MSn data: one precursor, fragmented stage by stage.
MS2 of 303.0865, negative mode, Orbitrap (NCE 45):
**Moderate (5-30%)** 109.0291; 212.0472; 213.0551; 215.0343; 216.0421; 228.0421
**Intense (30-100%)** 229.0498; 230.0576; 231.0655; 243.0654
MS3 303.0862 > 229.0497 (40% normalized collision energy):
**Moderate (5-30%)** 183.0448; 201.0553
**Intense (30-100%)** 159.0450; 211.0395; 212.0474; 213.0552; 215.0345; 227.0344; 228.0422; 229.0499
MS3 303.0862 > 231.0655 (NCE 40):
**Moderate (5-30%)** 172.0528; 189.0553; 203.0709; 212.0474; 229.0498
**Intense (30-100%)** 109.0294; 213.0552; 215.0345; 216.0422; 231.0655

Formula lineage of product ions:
C16H15O6- -(C3H6O2)-> C13H9O4-
C16H15O6- -(C3H4O2)-> C13H11O4-
adduct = [M-H]-
formula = C16H16O6
class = Organooxygen compounds / Ethers
smiles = c1c(O)c(O)cc2c1CC(O)(CO)COc1cc(O)ccc1-2
name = (R)-7-(Hydroxymethyl)-7,8-dihydro-6H-dibenzo[b,d]oxocine-3,7,10,11-tetraol
main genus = Biancaea
